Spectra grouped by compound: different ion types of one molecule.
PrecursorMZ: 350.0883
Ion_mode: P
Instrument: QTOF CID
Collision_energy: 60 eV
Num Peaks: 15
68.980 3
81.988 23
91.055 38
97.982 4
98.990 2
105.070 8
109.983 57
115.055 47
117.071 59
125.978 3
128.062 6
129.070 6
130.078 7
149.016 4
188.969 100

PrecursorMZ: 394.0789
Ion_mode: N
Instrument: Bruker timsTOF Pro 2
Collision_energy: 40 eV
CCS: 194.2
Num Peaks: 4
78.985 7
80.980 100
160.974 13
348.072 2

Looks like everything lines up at 349.0810 from 350.0883 as [M+H]+, 349.0807 from 394.0789 as [M+HCOO]- neutral.
Question: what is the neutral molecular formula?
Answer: C17H19NO3S2
Question: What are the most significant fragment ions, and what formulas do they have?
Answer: from the [M+H]+ precursor, 188.969 C6H5O3S2+, 117.071 C9H9+, 115.055 C9H7+, 109.983 C5H2OS+, 91.055 C7H7+
Question: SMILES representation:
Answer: CS(=O)(=O)c1cc(C(=O)NCCC2CCc3ccccc32)cs1
Question: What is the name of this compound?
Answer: N-[2-(2,3-dihydro-1H-inden-1-yl)ethyl]-5-methanesulfonylthiophene-3-carboxamide
